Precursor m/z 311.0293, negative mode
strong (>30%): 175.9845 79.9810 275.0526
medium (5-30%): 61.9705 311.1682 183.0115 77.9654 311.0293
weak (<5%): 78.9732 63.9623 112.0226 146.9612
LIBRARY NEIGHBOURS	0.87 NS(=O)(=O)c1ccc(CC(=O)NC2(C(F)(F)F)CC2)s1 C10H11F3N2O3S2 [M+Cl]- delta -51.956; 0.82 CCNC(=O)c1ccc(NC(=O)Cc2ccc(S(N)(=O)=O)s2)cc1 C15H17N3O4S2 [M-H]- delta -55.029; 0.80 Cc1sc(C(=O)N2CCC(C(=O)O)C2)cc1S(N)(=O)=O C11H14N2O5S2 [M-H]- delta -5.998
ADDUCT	[M+Cl]-
CANDIDATE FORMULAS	C9H18ClFO4S (+0.2 ppm), C13H12F4S (+1.1 ppm), C10H16N2O3S2 (-1.2 ppm); 25 CHNOPSFCl formulas within 5 ppm
FORMULA	C10H16N2O3S2
FRAGMENTS	275.0526 C10H15N2O3S2-; 175.9845 C5H6NO2S2-; 79.9810 H2NO2S-
NEUTRAL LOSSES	ClH (hydrogen chloride) to 275.0526
SMILES	CCC(C)NC(=O)c1cc(S(N)(=O)=O)c(C)s1
INSTRUMENT	Orbitrap ID-X, MSn scans merged into one pseudo-MS2
COLLISION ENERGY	stepped or merged NCE 15/20/40/60
